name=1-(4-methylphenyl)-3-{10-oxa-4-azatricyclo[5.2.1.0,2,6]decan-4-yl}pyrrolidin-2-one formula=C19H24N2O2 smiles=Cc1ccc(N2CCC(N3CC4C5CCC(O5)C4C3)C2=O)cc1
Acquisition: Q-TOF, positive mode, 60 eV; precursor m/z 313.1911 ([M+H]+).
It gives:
77.039[16]
91.055[49]
93.070[16]
118.066[20]
120.081[100]
131.073[13]
166.123[29]
174.092[17]
